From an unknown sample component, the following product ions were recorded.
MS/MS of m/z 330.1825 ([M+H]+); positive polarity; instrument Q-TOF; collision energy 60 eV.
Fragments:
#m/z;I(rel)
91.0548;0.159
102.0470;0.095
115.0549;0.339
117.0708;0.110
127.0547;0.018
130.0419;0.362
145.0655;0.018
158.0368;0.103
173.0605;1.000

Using [M+H]+, the arithmetic 330.1825 - 1.0073 gives 329.1752 Da for M.
Considering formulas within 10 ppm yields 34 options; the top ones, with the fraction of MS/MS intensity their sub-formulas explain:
C11H23N9OS +1.8 ppm, 78%
C18H23N3O3 +3.9 ppm, 100%
C13H24ClN7O +6.5 ppm, 78%
C13H21F2N7O -7.1 ppm, 95%
C15H25ClFN5 -9.2 ppm, 84%
Most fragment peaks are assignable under C18H23N3O3, so it is kept (+3.9 ppm, RDBE 9).
The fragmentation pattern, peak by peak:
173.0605 C11H9O2+, loss of C7H15N3O
117.0708 C9H9+, loss of C9H15N3O3
115.0549 C9H7+, loss of C9H17N3O3
102.0470 C8H6+, loss of C10H18N3O3
91.0548 C7H7+, loss of C11H17N3O3; benzyl/tropylium
Suggested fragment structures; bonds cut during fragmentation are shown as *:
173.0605 *C(=O)c1coc2ccc(CC)cc12
Formula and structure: C18H23N3O3; CCc1ccc2occ(C(=O)N3CCC(NC(=O)NC)CC3)c2c1
